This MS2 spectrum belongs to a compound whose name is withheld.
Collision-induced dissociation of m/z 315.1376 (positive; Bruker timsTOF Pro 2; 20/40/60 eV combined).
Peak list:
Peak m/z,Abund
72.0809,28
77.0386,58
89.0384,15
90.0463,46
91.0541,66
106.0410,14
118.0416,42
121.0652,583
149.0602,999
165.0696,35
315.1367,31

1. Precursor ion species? [M+H]+
2. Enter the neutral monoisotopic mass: 314.1300
3. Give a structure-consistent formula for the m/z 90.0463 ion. C7H6+
4. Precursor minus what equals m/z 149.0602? C5H14N2O2S
5. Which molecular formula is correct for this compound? C14H22N2O4S
6. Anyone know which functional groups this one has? ester, methoxy, sulfonamide, benzene ring
7. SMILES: CCN(CC)S(=O)(=O)N(C)Cc1ccc(C(=O)OC)cc1
